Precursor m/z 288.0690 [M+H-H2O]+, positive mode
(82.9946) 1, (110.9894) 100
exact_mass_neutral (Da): 305.0722. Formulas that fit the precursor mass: C15H15NO4S (+0.4 ppm), C13H9F2N5O2 (-0.5 ppm), C7H17ClFN5O3S (-0.6 ppm), C10H22Cl2NO3P (+2.8 ppm), C12H16FNO5S (-3.4 ppm); 28 CHNOPSFCl formulas within 5 ppm. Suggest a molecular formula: C15H15NO4S. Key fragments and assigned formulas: 110.9894 C5H3OS+. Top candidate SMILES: CC(O)(CNC(=O)c1cccs1)c1ccc2c(c1)OCO2. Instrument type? Orbitrap ID-X. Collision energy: 60% (normalized).
